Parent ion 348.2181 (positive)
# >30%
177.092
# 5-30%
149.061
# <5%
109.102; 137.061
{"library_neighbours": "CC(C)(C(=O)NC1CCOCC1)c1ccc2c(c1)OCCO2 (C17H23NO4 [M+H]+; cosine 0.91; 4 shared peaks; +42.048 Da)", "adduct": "[M+H]+", "neutral_mass": "347.2097", "formula": "C20H29NO4", "smiles": "CC1(C)CC(NC(=O)C(C)(C)c2ccc3c(c2)OCCO3)C(C)(C)O1", "instrument": "Bruker timsTOF Pro 2", "collision_energy": "40 eV", "ccs": "185.2"}
